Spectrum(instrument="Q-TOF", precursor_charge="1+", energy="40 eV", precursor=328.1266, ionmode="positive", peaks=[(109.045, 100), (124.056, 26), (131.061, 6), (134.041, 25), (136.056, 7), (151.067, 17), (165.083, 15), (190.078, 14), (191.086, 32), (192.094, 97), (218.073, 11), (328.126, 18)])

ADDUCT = [M+H]+
NEUTRAL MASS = 327.1183
PRECURSOR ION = C18H16F2N3O+
FRAGMENTS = 218.073 C11H9FN3O+, 192.094 C10H11FN3+, 190.078 C10H9FN3+, 136.056 C8H7FN+, 134.041 C8H5FN+, 124.056 C7H7FN+, 109.045 C7H6F+
DIAGNOSTIC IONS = 109.045 = fluorobenzyl
FORMULA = C18H15F2N3O
RDBE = 12
GROUPS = amide, benzene ring, imidazole, aryl fluoride
SMILES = Cn1cnc(-c2ccc(F)cc2)c1NC(=O)Cc1ccc(F)cc1
